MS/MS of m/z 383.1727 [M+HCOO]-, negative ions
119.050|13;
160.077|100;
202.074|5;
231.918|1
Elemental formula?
C19H22N4O2
Detected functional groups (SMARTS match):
urea, benzene ring, furan, pyrazole
What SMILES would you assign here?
C1CCC(NC(=O)NC(C)c2cc3ccccc3o2)c2cnn(C)c21
Instrument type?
Bruker timsTOF Pro 2
Collision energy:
40 eV
Collision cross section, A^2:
211.8
